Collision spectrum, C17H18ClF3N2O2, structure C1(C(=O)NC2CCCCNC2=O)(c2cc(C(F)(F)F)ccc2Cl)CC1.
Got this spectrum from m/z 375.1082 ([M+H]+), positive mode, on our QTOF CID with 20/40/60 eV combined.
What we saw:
{"mz_values": [84.0807,164.0438,183.0423,184.0499,199.0129,219.0190,375.1092], "intensity_values": [48.6,42.2,51.8,52.9,31.3,100.0,91.1], "label": ["C5H10N+","","C10H6F3+","","","","C17H19ClF3N2O2+"]}
CCS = 182.1
